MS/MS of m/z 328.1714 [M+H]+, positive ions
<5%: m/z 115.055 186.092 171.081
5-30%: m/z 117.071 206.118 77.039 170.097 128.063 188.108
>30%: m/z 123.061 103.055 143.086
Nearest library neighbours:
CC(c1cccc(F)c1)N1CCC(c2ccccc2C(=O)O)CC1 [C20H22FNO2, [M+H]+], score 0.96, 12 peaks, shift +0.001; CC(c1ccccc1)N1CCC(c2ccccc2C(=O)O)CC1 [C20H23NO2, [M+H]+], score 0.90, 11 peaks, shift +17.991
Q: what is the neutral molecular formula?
C20H22FNO2
Q: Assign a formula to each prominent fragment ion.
206.118 C12H16NO2+, 143.086 C11H11+, 123.061 C8H8F+, 103.055 C8H7+
SMILES:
c1ccc(C(=O)O)c(C2CCN(C(C)c3ccccc3F)CC2)c1
Instrument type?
Bruker timsTOF Pro 2
CE:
40 eV
CCS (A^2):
175.8
